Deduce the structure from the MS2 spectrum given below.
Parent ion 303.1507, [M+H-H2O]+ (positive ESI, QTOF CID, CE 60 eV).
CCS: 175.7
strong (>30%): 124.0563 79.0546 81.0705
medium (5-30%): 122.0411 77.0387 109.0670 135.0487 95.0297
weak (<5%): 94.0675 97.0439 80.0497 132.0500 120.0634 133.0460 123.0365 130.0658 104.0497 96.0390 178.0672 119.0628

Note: [M+H-H2O]+ assumed; M = 303.1507 + 17.0033 = 320.1540 Da.
Elemental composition C17H21FN2O3 (+1.1 ppm, RDBE 8), picked from 33 formulas within 10 ppm.
Breaking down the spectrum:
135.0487 C8H6FN+, loss of C9H14NO2
124.0563 C7H7FN+, loss of C10H13NO2
122.0411 C7H5FN+, loss of C10H15NO2
97.0439 C6H6F+, loss of C11H14N2O2
95.0297 C6H4F+, loss of C11H16N2O2
81.0705 C6H9+, loss of C11H11FN2O2
80.0497 C5H6N+, loss of C12H14FNO2
79.0546 C6H7+, loss of C11H13FN2O2
77.0387 C6H5+, loss of C11H15FN2O2; phenyl
Possible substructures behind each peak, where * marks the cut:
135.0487 *CCN(*)c1ccccc1F
124.0563 *CN(*)c1ccccc1F
122.0411 *CN(*)c1ccccc1F
97.0439 *c1ccccc1F
Result: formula C17H21FN2O3, SMILES O=C(CC1(O)CCCC1)NC1CCN(c2ccccc2F)C1=O
